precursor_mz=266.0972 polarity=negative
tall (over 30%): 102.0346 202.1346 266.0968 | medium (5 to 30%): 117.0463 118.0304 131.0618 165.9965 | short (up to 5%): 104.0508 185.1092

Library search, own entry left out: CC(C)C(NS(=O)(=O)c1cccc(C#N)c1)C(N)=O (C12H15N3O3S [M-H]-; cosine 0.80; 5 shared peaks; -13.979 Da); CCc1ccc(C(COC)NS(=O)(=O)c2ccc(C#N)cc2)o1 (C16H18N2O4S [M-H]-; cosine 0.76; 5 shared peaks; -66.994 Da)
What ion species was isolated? [M-H]-
Neutral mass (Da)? 267.1041
Possible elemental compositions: C10H11F2N7 (+0.3 ppm), C20H13N (-1.2 ppm), C12H17N3O2S (+1.2 ppm), C13H18NO3P (+7.7 ppm), C14H15F2NO2 (-9.8 ppm); 20 CHNOPSFCl formulas within 10 ppm
Give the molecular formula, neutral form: C12H17N3O2S
Write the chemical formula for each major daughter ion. 165.9965 C7H4NO2S-; 102.0346 C7H4N-
Assigned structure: CCCC(N)CNS(=O)(=O)c1ccc(C#N)cc1
MS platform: Bruker timsTOF Pro 2
CE: stepped 20/40/60 eV
Collision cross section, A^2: 162.8
